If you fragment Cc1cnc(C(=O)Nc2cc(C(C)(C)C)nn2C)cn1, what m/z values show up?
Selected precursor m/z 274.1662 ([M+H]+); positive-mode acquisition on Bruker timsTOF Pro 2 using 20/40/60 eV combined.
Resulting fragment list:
S, >30% at m/z 274.167.
M, 5-30% at m/z 93.045 95.060 121.040 124.051 164.082 180.114 218.104.
W, <5% at m/z 66.034 96.060 150.067 165.089.
